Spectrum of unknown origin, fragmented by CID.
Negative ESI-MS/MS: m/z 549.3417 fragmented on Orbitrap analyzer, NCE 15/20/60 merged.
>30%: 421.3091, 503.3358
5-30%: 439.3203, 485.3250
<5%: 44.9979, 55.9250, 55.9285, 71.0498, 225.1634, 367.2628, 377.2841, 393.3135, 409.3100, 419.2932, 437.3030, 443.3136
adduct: [M+HCOO]-
formula: C30H48O6
class: Triterpenoids
smiles: CC1CCC2(C(=O)O)CCC3(C)C(=CCC4C5(C)C(O)C(O)C(O)C(C)(C)C5CCC43C)C2C1(C)O
main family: Rosaceae
